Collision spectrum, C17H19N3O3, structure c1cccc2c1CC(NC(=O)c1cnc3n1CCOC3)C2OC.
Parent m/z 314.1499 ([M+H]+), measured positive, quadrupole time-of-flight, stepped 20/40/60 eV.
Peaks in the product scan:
m=81.0456 i=7 (C4H5N2+) | m=95.0608 i=12 (C5H7N2+) | m=103.0547 i=3 (C8H7+) | m=107.0243 i=2 (C5H3N2O+) | m=115.0547 i=4 (C9H7+) | m=121.0401 i=3 (C6H5N2O+) | m=124.0636 i=38 (C6H8N2O+) | m=130.0657 i=11 (C9H8N+) | m=131.0731 i=7 (C9H9N+) | m=144.0813 i=3 (C10H10N+) | m=151.0508 i=14 (C7H7N2O2+) | m=169.0780 i=2 | m=198.0796 i=4 | m=282.1245 i=100 (C16H16N3O2+) | m=314.1509 i=82 (C17H20N3O3+)
Ion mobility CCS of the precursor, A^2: 179.8
